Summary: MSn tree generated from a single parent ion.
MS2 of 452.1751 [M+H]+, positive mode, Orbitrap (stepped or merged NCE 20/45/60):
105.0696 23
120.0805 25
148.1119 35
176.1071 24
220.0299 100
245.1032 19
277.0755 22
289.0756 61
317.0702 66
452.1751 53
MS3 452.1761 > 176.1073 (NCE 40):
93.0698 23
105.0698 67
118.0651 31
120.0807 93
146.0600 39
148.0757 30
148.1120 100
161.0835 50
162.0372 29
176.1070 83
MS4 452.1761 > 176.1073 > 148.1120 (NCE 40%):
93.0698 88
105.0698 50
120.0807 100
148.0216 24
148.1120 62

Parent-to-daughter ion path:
C23H26N5O3S+ -(C12H12N4O2S)-> C11H14NO+ -(CO)-> C10H14N+
Q: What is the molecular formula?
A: C23H25N5O3S
Q: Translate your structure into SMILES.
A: CCN(C(=O)CSc1nc2cc(OC)c(OC)cc2c2nc(C)nn12)c1cccc(C)c1
